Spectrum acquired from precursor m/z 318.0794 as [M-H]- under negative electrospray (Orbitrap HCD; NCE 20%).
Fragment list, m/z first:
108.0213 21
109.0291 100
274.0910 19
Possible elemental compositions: C9H12ClF2N9 (-1.7 ppm), C20H9N5 (+2.8 ppm), C16H17NO4S (-3.6 ppm); 31 CHNOPSFCl formulas within 5 ppm. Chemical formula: C16H17NO4S. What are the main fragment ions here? 274.0910 C15H16NO2S-; 109.0291 C6H5O2-; 108.0213 C6H4O2-. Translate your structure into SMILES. CN(CC1COc2ccccc2O1)C(C(=O)O)c1ccsc1.
